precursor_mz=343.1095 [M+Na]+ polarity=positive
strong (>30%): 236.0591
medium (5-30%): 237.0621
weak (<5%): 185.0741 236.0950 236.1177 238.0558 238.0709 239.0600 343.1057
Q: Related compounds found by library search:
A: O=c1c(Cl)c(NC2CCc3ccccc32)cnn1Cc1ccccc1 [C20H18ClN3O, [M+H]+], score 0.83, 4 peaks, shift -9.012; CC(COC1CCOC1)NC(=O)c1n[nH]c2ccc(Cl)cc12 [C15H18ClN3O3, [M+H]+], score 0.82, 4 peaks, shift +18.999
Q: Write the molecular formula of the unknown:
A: C16H20N2O3S
Q: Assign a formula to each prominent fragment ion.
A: 239.0600 C12H12N2NaS+, 236.0591 C9H13N2NaO2S+
Q: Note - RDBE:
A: 8
Q: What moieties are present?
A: amide; alcohol; benzene ring; thiazole
Q: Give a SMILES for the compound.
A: Cc1ccc(OCc2nc(CC(=O)NCC(C)O)cs2)cc1
Q: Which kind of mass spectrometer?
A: Bruker timsTOF Pro 2
Q: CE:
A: 40 eV
Q: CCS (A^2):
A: 174.0
